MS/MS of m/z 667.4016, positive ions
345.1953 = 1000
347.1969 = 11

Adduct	[2M+Na]+
Formula	C18H27FN2O2
Fragments	345.1953 C18H27FN2NaO2+
Instrument	Bruker timsTOF Pro 2
Collision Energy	20 eV
Ccs	248.5
